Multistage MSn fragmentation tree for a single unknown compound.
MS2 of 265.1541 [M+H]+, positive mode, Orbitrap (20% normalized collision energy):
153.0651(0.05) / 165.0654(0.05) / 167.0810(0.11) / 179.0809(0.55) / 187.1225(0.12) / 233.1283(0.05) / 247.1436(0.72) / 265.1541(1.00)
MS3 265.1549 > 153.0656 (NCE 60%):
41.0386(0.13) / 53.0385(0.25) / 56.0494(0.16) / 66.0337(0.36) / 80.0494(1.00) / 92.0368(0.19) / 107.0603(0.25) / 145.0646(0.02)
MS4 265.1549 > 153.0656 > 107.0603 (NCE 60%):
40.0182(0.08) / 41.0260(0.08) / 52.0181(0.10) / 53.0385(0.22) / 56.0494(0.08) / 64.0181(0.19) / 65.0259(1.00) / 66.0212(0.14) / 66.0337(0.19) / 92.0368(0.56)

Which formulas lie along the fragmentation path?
C14H21N2O3+ -(C7H12O)-> C7H9N2O2+ -(CH2O2)-> C6H7N2+
{"formula": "C14H20N2O3", "smiles": "COC(=O)c1cccc(N(C)CC2CCCC2O)n1", "name": "methyl 6-{[(2-hydroxycyclopentyl)methyl](methyl)amino}pyridine-2-carboxylate"}
